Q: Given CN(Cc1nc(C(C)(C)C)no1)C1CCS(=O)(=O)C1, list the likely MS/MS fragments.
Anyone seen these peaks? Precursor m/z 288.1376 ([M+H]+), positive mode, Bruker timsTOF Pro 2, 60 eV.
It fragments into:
96.081 95
119.018 54
162.059 999
